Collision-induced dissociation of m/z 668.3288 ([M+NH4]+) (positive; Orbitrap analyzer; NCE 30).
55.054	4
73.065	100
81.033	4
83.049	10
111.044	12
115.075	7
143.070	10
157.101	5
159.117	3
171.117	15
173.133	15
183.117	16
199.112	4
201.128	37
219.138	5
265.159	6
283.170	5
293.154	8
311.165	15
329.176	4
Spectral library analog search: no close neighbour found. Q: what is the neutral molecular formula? C33H46O13. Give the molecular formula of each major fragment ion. 329.176 C20H25O4+; 219.138 C14H19O2+; 143.070 C7H11O3+; 115.075 C6H11O2+; 111.044 C6H7O2+; 83.049 C5H7O+; 81.033 C5H5O+; 73.065 C4H9O+. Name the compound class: Organic acids and derivatives > Carboxylic acids and derivatives > Pentacarboxylic acids and derivatives. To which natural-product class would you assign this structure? Terpenoids / Diterpenoids / Colensane and Clerodane diterpenoids. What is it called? Clerodendrin b acetate. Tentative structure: CCC(C)(OC(C)=O)C(=O)OC1C(OC(C)=O)CC2C(C)(C3CC4C=COC4O3)C(C)CC(OC(C)=O)C2(COC(C)=O)C12CO2.
